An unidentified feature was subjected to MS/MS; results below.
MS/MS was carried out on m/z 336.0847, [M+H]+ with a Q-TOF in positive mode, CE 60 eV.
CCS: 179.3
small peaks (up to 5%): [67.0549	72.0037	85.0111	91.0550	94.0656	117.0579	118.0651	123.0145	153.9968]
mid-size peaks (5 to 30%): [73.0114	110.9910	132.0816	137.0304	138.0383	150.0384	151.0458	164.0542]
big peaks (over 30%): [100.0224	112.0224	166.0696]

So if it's [M+H]+, the molecule itself is 336.0847 - 1.0073 = 335.0774 Da.
Within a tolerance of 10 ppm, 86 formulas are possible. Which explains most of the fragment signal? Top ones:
C12H18FN3O3S2 +0.2 ppm, 100%
C13H22NO3PS2 -1.3 ppm, 100%
C15H17N3O2S2 +3.6 ppm, 100%
C11H17N3O7S -3.9 ppm, 100%
Tie-break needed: C15H17N3O2S2 = C11H17N3O7S on fragment coverage. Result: C15H17N3O2S2 (+3.6 ppm, RDBE 9).
Interpretation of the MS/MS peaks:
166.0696 C9H12NS+, loss of C6H6N2O2S
164.0542 C9H10NS+, loss of C6H8N2O2S
138.0383 C7H8NS+, loss of C8H10N2O2S
112.0224 C5H6NS+, loss of C10H12N2O2S
100.0224 C4H6NS+, loss of C11H12N2O2S
Possible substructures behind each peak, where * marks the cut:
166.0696 *C1(c2nc(C)cs2)CCCC1
164.0542 *C1(c2nc(C)cs2)CCCC1
100.0224 *c1nc(C)cs1
This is N2-[1-(4-methyl-1,3-thiazol-2-yl)cyclopentyl]thiophene-2,5-dicarboxamide (C15H17N3O2S2): Cc1csc(C2(NC(=O)c3ccc(C(N)=O)s3)CCCC2)n1
